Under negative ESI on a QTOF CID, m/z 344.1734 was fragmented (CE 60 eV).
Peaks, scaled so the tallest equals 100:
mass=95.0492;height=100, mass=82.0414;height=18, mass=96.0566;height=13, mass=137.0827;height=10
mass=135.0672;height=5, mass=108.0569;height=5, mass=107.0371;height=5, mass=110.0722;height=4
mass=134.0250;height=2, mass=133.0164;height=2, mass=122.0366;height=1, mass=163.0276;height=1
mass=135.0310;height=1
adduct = [M-H]-
candidate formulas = C17H23N5O3 (+1.7 ppm), C11H25F2N5O5 (-4.9 ppm), C17H28FNO3S (+9.5 ppm); 37 CHNOPSFCl formulas within 10 ppm
formula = C17H23N5O3
fragments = 137.0827 C6H9N4-; 135.0672 C6H7N4-; 96.0566 C4H6N3-; 95.0492 C6H7O-; 82.0414 C3H4N3-
smiles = CCOc1cc(CNC(=O)N2CCn3nc(C)nc3C2)ccc1OC
